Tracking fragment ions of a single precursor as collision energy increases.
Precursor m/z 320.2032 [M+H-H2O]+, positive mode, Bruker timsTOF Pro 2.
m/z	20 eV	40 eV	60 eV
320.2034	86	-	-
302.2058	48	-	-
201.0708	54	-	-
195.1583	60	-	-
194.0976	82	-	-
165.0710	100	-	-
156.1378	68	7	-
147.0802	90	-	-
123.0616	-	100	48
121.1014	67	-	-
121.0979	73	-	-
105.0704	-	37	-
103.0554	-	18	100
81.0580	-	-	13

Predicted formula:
C19H28FNO3
Which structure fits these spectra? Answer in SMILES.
CC(CC(=O)NCC(C)(C)C1(O)CCOCC1)c1ccc(F)cc1
